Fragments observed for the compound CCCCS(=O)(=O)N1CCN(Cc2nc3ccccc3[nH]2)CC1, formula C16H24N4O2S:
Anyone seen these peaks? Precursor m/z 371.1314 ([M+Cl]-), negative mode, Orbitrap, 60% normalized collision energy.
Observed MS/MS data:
130.053|27.7,172.087|14.4,205.100|14.6,215.129|100.0
